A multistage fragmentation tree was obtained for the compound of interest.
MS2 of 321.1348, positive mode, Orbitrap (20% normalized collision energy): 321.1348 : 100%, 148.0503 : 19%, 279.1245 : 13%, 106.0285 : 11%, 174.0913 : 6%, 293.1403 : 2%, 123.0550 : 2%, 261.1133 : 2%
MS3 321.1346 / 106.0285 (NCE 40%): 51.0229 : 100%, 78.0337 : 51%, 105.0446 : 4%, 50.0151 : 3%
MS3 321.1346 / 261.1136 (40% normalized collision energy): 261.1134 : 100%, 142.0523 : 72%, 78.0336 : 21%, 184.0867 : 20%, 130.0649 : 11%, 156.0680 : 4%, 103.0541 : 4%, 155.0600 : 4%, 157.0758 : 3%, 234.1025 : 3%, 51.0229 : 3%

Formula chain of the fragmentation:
C18H17N4O2+, minus C2H4O2 gives C16H13N4+
Q: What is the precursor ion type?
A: [M+H]+
Q: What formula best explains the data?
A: C18H16N4O2
Q: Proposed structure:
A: Cc1cccc(N2CC(c3noc(-c4ccncc4)n3)CC2=O)c1
